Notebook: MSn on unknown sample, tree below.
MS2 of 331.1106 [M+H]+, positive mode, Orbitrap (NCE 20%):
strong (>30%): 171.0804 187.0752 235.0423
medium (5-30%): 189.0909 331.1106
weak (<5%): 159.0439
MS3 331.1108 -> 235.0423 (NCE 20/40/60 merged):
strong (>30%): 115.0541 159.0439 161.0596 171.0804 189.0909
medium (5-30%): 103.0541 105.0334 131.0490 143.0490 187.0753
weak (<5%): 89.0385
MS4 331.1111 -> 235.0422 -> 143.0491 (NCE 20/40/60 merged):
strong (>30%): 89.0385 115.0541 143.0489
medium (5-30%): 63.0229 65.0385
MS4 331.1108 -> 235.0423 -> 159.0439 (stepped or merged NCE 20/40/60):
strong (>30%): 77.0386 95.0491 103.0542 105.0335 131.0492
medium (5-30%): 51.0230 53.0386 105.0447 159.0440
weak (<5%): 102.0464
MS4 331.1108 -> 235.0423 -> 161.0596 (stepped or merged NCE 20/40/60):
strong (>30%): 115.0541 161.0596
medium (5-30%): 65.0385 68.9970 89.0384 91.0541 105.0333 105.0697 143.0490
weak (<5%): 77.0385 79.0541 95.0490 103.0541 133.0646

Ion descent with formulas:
C17H19N2O3S+ -(C5H8N2)-> C12H11O3S+ -(C2H4O2S)-> C10H7O+
What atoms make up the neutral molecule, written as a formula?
C17H18N2O3S
Which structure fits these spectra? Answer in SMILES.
CCc1nccn1S(=O)(=O)c1ccc(OCC)c2ccccc12
